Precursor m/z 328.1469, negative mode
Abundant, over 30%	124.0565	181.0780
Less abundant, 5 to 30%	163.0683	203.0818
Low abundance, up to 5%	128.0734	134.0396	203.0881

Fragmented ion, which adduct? [M-H]-
Candidate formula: C18H20FN3O2
Fragmentation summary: 203.0818 C11H11N2O2-; 181.0780 C9H10FN2O-; 124.0565 C7H7FN-
Structure, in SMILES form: Cc1ccc(CNC(=O)NCC(=O)Nc2ccc(F)cc2C)cc1
Instrument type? Bruker timsTOF Pro 2
Energy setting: stepped 20/40/60 eV
CCS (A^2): 188.1
